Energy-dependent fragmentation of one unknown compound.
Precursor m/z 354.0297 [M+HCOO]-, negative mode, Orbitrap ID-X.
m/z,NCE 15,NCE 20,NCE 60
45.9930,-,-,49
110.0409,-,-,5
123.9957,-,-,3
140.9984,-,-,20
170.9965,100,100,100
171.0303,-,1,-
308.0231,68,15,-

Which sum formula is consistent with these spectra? C13H9ClFN3O3. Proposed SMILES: O=C(Nc1ccc(F)cc1)Nc1ccc(Cl)c([N+](=O)[O-])c1. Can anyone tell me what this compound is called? DTHIB.
